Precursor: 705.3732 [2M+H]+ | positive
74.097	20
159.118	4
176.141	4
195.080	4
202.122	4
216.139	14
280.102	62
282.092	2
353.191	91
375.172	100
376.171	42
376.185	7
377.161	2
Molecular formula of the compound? C18H28N2O3S
Hydrogen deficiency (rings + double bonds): 6
Structure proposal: CCN(CC)S(=O)(=O)CC(=O)N1CCCC1Cc1ccc(C)cc1
Which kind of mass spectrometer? Bruker timsTOF Pro 2
Which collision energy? 40 eV
Collision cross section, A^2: 258.6
